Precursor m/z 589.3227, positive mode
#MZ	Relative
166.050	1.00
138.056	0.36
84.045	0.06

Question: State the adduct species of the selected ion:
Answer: [2M+H]+
Question: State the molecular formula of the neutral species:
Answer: C15H22N2O4
Question: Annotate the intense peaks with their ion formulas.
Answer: 166.050 C8H8NO3+; 138.056 C7H8NO2+; 84.045 C4H6NO+
Question: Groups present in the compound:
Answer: amide, pyridine
Question: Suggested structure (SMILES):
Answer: CCC1(NC(=O)Cn2c(C)cc(O)cc2=O)CCOCC1
Question: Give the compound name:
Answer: N-(4-ethyloxan-4-yl)-2-(4-hydroxy-6-methyl-2-oxo-1,2-dihydropyridin-1-yl)acetamide
Question: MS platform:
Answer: Bruker timsTOF Pro 2
Question: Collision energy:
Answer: 60 eV
Question: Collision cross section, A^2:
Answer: 235.4
